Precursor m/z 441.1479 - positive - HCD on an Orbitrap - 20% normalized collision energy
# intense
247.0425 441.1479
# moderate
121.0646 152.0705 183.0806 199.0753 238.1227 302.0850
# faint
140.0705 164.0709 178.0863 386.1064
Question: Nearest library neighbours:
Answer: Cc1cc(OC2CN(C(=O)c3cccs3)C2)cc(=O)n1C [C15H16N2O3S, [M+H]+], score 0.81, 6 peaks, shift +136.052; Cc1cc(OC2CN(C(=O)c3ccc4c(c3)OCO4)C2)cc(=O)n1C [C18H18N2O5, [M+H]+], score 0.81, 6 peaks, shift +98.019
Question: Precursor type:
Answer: [M+H]+
Question: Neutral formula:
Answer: C23H24N2O5S
Question: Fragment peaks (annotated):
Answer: 302.0850 C16H16NO3S+, 247.0425 C13H11O3S+, 183.0806 C13H11O+, 178.0863 C10H12NO2+, 152.0705 C8H10NO2+
Question: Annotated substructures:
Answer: methoxy, sulfonamide, benzene ring, pyridine
Question: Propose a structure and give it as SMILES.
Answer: COc1ccc(-c2ccc(S(=O)(=O)N3CC(Oc4cc(C)n(C)c(=O)c4)C3)cc2)cc1
